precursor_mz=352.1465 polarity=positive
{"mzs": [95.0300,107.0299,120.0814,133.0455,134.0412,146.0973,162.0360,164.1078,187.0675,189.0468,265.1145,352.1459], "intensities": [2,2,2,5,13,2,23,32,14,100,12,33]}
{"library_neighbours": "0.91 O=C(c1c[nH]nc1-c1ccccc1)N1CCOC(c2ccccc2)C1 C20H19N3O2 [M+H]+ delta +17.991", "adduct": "[M+H]+", "neutral_mass": "351.1383", "formula": "C20H18FN3O2", "fragments": "189.0468 C10H6FN2O+", "smiles": "O=C(c1c[nH]nc1-c1ccc(F)cc1)N1CCOC(c2ccccc2)C1", "instrument": "Bruker timsTOF Pro 2", "collision_energy": "stepped 20/40/60 eV", "ccs": "183.7"}
